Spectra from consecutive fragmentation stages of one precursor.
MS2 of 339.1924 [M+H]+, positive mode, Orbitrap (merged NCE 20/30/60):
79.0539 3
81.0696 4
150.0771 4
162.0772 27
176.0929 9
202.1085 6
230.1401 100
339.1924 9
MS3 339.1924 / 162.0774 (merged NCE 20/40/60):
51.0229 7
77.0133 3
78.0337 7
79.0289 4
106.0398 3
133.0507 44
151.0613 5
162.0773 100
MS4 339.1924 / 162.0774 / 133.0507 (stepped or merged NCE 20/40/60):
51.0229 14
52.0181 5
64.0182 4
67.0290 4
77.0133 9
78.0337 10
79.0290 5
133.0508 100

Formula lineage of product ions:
C18H23N6O+, minus C11H15NO gives C7H8N5+, minus CH3N gives C6H5N4+
Neutral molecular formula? C18H22N6O. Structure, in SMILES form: Cc1cccnc1OCC1CCN(c2ncnc3c2cnn3C)CC1.
